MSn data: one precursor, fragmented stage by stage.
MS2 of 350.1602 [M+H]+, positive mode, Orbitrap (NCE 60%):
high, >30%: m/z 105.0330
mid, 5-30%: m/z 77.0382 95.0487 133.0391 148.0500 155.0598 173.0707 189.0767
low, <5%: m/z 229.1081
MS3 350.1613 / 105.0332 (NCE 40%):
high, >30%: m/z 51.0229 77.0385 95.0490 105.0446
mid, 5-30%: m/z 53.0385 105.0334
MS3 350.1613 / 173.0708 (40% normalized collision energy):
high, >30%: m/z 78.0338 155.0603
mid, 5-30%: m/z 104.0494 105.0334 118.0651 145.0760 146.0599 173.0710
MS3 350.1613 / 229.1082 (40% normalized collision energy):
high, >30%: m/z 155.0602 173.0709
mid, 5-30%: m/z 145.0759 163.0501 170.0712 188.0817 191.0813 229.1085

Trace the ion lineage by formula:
C19H20N5O2+, minus C12H15N5O gives C7H5O+
C19H20N5O2+, minus C9H11N3O gives C10H9N2O+
C19H20N5O2+, minus C7H7NO gives C12H13N4O+
formula: C19H19N5O2
smiles: C1C(NC(=O)c2ccccc2)CCN1c1ncccc1-c1nc(C)no1
